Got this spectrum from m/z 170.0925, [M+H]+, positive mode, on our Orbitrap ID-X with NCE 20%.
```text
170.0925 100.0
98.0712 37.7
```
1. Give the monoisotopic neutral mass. 169.0851
2. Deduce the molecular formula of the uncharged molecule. C7H11N3O2
3. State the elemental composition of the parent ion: C7H12N3O2+
4. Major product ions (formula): 98.0712 C4H8N3+
5. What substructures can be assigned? carboxylic acid
6. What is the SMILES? Cc1nc(C)n(CCC(=O)O)n1
